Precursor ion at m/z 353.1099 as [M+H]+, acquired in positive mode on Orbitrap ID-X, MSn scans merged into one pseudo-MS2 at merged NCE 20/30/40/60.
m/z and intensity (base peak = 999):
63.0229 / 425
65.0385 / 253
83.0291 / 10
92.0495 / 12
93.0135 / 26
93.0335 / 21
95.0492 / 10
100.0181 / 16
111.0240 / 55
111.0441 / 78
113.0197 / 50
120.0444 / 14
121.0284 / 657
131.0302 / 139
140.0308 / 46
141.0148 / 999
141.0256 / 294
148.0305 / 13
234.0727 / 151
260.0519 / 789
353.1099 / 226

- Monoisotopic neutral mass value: 352.1023
- The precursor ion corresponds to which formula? C20H15F2N2O2+
- Annotated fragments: 260.0519 C14H8F2NO2+; 234.0727 C13H10F2NO+; 141.0148 C7H3F2O+
- Assign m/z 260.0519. C14H8F2NO2+
- Determine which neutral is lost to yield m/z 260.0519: C6H7N
- Based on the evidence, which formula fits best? C20H14F2N2O2
- Calc. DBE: 14
- Key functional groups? amide, benzene ring, aryl fluoride
- SMILES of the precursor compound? O=C(Nc1ccccc1)c1ccc(NC(=O)c2cc(F)ccc2F)cc1
